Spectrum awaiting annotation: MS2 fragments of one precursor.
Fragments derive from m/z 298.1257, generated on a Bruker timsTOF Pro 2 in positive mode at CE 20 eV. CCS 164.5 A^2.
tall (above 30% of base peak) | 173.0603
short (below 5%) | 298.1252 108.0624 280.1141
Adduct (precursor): [M+H]+. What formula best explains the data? C15H17F2NO3. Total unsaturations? 7. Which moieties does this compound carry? amide; alcohol; benzene ring; furan. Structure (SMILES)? CCc1ccc2occ(C(=O)NC(CCO)C(F)F)c2c1.
